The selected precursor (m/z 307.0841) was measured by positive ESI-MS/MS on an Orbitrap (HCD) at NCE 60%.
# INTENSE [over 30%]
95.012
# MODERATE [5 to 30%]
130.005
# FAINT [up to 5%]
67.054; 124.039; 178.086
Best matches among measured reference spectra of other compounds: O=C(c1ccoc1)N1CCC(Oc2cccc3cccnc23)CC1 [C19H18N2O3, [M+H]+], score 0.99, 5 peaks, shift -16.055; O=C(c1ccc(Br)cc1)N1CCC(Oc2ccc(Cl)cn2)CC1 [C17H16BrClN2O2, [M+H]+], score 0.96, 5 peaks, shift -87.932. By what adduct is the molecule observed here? [M+H]+. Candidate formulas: C15H15ClN2O3 (-1.0 ppm), C14H7FN8 (-3.1 ppm), C12H16ClFN2O4 (-4.7 ppm); 30 CHNOPSFCl formulas within 5 ppm. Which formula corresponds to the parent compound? C15H15ClN2O3. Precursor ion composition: C15H16ClN2O3+. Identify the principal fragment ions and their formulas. 130.005 C5H5ClNO+; 124.039 C6H6NO2+; 95.012 C5H3O2+. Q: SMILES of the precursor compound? O=C(c1ccco1)N1CCC(Oc2ccncc2Cl)CC1.
